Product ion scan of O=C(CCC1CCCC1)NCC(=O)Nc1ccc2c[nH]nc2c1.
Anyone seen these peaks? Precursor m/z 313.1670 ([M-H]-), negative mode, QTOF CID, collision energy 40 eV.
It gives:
91.0316=2 104.0513=18 132.0566=82 161.0720=17 180.1036=4 189.0784=100
Ion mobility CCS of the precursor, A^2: 185.9
